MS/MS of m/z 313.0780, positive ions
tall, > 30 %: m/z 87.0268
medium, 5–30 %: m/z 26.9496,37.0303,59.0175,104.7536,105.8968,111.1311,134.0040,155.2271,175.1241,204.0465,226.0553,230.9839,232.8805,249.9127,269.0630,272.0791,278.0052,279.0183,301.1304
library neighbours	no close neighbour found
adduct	[M+H]+
formula	C14H17ClN2O2S
fragments	175.1241 C11H15N2+; 87.0268 C4H7S+
smiles	Cc1ccc(NC(=O)C(=O)N(C)C2CCSC2)c(Cl)c1
instrument	Bruker timsTOF Pro 2
collision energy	20/40/60 eV combined
ccs	248.4
